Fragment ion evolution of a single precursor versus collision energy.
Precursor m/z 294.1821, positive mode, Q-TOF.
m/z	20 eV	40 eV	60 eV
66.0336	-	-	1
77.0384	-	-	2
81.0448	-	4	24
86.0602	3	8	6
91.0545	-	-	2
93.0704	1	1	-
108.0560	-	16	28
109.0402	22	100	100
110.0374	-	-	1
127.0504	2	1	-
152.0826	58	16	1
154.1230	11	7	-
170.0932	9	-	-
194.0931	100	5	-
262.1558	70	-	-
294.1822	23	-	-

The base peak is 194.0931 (C9H12N3O2+) when the collision energy is low and 109.0402 (C5H5N2O+) when it is high.
Which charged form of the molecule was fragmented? [M+H]+. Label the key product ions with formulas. 262.1558 C14H20N3O2+, 194.0931 C9H12N3O2+, 154.1230 C9H16NO+, 152.0826 C7H10N3O+, 109.0402 C5H5N2O+, 108.0560 C5H6N3+, 81.0448 C4H5N2+. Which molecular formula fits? C15H23N3O3. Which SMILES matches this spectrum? c1(C(=O)N2CCOCC2C2CCCC2OC)c[nH]c(C)n1.
